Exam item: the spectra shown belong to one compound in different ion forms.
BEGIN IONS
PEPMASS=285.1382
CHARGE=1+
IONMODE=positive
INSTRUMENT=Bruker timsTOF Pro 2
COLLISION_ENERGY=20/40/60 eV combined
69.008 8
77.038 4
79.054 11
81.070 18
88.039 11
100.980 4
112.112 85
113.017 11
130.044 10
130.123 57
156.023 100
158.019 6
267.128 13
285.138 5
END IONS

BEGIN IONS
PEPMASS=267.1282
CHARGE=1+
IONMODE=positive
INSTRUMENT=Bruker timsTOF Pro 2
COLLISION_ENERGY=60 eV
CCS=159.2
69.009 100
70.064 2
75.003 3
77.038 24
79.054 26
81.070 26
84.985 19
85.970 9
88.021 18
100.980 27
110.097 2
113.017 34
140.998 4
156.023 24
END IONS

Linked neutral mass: 284.1309 from 285.1382 as [M+H]+, 284.1315 from 267.1282 as [M+H-H2O]+
- What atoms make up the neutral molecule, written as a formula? C12H20N4O2S
- Formula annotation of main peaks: from the [M+H-H2O]+ precursor, 156.023 C5H6N3OS+; 113.017 C4H5N2S+; 81.070 C6H9+; 79.054 C6H7+; 69.009 C2HN2O+
- SMILES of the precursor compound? CCc1nnc(NC(=O)N(C)CC2(O)CCCC2)s1
